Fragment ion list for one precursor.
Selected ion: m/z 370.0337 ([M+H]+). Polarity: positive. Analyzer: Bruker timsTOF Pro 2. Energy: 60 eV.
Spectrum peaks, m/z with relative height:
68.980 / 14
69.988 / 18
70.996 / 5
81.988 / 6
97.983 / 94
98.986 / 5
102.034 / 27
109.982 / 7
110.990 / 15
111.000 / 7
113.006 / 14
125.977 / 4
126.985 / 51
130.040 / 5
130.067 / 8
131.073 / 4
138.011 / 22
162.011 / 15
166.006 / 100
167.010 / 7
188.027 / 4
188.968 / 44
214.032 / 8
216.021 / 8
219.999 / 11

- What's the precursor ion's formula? C16H17ClNO3S2+
- Which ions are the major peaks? 219.999 C11H7ClNS+; 188.968 C6H5O3S2+; 166.006 C8H5ClNO+; 162.011 C9H5ClN+; 138.011 C7H5ClN+; 113.006 C5H5OS+; 110.990 C5H3OS+; 102.034 C7H4N+
- What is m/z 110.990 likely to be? C5H3OS+
- Suggest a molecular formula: C16H16ClNO3S2
- Anyone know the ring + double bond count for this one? 9
- Contained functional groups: amide; benzene ring; thiophene; aryl chloride
- Give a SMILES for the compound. CS(=O)(=O)c1ccc(C(=O)N2CCCCc3cc(Cl)ccc32)s1
- Any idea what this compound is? 7-chloro-1-(5-methanesulfonylthiophene-2-carbonyl)-2,3,4,5-tetrahydro-1H-1-benzazepine
